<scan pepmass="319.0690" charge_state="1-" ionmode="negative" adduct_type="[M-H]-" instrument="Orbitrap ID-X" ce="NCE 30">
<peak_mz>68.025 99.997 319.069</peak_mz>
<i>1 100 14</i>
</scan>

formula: C14H16N4OS2
smiles: Oc1c(C(c2ccsc2)N2CCCCC2)sc2ncnn12
